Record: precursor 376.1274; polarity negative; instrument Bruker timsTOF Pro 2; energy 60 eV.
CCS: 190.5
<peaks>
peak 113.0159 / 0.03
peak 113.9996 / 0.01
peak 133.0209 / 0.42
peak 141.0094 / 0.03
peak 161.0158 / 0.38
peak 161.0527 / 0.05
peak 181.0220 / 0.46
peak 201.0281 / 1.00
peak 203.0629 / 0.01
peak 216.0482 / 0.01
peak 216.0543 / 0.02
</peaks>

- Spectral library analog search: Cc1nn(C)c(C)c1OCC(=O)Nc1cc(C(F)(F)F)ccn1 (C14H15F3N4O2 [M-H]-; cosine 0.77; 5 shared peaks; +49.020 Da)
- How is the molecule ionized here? [M-H]-
- Formula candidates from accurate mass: C11H22F3N5O4S (+0.6 ppm), C19H18F3N3O2 (-1.2 ppm), C19H24ClN3OS (+4.8 ppm), C15H24ClF4NO3 (-9.0 ppm), C14H19N9O2S (-9.5 ppm); 100 CHNOPSFCl formulas within 10 ppm
- Best-fit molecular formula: C19H18F3N3O2
- Any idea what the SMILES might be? CC(=O)Nc1ccc(NC2CCN(c3ccccc3)C2=O)c(C(F)(F)F)c1
